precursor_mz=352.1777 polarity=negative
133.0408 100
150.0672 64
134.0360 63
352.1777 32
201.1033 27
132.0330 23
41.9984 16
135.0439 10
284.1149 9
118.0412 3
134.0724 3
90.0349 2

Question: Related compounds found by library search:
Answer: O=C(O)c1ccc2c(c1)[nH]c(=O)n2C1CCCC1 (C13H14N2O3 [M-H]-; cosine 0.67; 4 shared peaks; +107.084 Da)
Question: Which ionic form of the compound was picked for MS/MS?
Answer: [M-H]-
Question: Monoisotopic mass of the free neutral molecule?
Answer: 353.1852
Question: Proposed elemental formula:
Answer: C19H23N5O2
Question: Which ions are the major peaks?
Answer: 150.0672 C7H8N3O-; 134.0360 C6H4N3O-; 133.0408 C7H5N2O-
Question: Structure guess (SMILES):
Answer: CC(C)c1cc(NC(=O)c2ccc3c(c2)[nH]c(=O)n3C2CCCC2)n[nH]1
Question: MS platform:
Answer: Orbitrap ID-X, MSn scans merged into one pseudo-MS2
Question: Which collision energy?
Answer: NCE 20/40/45/60 merged
